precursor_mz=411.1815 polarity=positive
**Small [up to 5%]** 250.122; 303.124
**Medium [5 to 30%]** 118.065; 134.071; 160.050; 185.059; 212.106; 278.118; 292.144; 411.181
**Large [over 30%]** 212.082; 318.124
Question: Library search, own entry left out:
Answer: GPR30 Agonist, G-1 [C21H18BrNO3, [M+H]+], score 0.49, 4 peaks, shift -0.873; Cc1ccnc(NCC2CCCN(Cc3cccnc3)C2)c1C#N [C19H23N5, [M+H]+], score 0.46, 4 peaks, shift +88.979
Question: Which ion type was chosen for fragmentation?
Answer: [M+H]+
Question: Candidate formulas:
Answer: C25H22N4O2 (-0.1 ppm), C22H26ClF3N2 (+1.4 ppm), C12H24ClF5N8 (+2.3 ppm); 68 CHNOPSFCl formulas within 5 ppm
Question: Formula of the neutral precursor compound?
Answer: C25H22N4O2
Question: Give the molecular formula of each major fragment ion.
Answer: 318.124 C19H16N3O2+; 278.118 C18H16NO2+; 212.082 C12H10N3O+
Question: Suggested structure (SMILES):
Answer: COc1ccccc1C1C(C(=O)Nc2ccccc2)=C(C)Nc2nc3ccccc3n21
Question: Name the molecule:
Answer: 4-(2-methoxyphenyl)-2-methyl-N-phenyl-1,4-dihydropyrimido[1,2-a]benzimidazole-3-carboxamide
Question: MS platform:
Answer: Orbitrap ID-X
Question: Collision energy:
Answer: 30% (normalized)
